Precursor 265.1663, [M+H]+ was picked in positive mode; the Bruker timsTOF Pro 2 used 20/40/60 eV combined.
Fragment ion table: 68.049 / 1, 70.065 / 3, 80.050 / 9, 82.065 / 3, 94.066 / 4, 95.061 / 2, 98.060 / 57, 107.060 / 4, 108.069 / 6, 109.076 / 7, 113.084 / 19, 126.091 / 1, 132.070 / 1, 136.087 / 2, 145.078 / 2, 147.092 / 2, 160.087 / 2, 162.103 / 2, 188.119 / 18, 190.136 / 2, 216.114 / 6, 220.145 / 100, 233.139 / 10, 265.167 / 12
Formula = C13H20N4O2
Smiles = COCC1(C(N)=O)CCCN1Cc1ncc(C)cn1
Name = 2-(methoxymethyl)-1-[(5-methylpyrimidin-2-yl)methyl]pyrrolidine-2-carboxamide
